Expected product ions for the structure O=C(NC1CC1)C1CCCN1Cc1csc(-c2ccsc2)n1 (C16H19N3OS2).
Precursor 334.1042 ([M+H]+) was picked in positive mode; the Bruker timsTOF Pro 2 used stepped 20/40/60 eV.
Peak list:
>30%:
179.994 [C8H6NS2+] 249.052 [C12H13N2S2+] 334.105 [C16H20N3OS2+]
5-30%:
70.995 110.006 [C5H4NS+] 181.991 251.048
<5%:
152.983
